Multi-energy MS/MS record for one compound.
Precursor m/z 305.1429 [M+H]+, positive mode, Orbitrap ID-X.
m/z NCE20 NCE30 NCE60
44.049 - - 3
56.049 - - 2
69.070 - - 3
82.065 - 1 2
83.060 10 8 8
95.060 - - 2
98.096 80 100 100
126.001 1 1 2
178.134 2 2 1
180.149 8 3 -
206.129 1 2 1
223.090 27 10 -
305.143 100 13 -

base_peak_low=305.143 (C15H21N4OS+); base_peak_high=98.096 (C6H12N+)
What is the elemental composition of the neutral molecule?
C15H20N4OS
Structure, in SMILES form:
Cc1nccn1CC1CCN(C(=O)Nc2cccs2)CC1
